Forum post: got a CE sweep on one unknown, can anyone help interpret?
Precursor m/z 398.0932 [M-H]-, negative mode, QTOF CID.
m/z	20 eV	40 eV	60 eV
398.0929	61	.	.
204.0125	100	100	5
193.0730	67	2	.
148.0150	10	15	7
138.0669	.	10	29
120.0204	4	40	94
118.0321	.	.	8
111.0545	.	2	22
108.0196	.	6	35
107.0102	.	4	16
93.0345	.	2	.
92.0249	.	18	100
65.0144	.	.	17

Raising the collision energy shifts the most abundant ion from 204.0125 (C10H6NO2S-) to 92.0249 (C4H2N3-).
{"fragments": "204.0125 C10H6NO2S-; 193.0730 C8H9N4O2-; 148.0150 C6H2N3O2-; 138.0669 C6H8N3O-; 120.0204 C5H2N3O-; 111.0545 C5H7N2O-; 108.0196 C4H2N3O-; 92.0249 C4H2N3-", "formula": "C18H17N5O4S", "smiles": "CN(C)C(=O)Cn1cc(NC(=O)c2cnc(-c3ccc4c(c3)OCO4)s2)cn1"}
